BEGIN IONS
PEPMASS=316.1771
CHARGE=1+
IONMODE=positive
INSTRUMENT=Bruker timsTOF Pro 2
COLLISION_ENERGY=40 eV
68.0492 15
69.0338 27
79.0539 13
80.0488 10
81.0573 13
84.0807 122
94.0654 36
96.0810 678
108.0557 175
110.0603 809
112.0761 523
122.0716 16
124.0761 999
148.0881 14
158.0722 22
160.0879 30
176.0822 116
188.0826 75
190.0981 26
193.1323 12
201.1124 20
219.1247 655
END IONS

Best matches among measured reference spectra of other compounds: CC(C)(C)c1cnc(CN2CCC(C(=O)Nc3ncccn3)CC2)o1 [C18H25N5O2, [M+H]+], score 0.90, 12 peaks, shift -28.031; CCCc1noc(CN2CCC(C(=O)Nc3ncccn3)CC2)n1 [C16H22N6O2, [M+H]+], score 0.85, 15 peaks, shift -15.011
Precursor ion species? [M+H]+
What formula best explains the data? C16H21N5O2
Enter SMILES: Cc1nc(CN2CCC(C(=O)Nc3ncccn3)CC2)oc1C
